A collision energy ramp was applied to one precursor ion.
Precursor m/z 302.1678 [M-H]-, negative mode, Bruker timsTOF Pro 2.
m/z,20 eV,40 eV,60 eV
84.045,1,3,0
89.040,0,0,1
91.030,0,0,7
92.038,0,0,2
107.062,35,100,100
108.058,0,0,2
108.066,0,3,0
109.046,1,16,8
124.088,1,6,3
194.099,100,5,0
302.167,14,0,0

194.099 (C11H13FNO-) is most intense at low collision energy but is overtaken by 107.062 (C6H7N2-) at high collision energy.
Formula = C17H22FN3O
Smiles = CC(CC(=O)NC(C)(C)c1ncc[nH]1)Cc1cccc(F)c1
